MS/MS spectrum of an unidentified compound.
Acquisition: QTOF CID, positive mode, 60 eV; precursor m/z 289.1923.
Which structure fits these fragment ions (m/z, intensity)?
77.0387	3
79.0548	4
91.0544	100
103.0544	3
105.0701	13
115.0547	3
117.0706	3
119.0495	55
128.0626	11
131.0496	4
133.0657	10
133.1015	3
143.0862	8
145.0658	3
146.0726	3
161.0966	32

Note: [M+H]+ assumed; M = 289.1923 - 1.0073 = 288.1850 Da.
My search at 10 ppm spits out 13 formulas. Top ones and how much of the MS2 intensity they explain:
C17H24N2O2 +4.3 ppm, 100%
C12H22F2N6 -8.3 ppm, 52%
C22H24 -9.6 ppm, 59%
C10H21FN8O +9.7 ppm, 68%
In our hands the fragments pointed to C17H24N2O2: +4.3 ppm, RDBE 7.
Peak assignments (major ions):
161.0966 C11H13O+, loss of C6H12N2O
143.0862 C11H11+, loss of C6H14N2O2
133.0657 C9H9O+, loss of C8H16N2O
128.0626 C10H8+, loss of C7H17N2O2
119.0495 C8H7O+, loss of C9H18N2O
105.0701 C8H9+, loss of C9H16N2O2
91.0544 C7H7+, loss of C10H18N2O2; benzyl/tropylium
Identification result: 1-[(2,2-dimethyl-2,3-dihydro-1-benzofuran-5-yl)methyl]piperidine-4-carboxamide (C17H24N2O2) with SMILES CC1(C)Cc2cc(CN3CCC(C(N)=O)CC3)ccc2O1.
